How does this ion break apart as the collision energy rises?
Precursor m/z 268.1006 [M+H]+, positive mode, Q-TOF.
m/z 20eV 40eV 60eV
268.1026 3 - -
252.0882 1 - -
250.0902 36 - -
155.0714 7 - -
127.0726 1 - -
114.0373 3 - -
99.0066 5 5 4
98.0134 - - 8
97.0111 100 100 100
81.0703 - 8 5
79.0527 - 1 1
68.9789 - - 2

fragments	250.0902 C13H16NO2S+, 97.0111 C5H5S+
formula	C13H17NO3S
smiles	O=C(O)C1CCCC(C(=O)NCc2ccsc2)C1
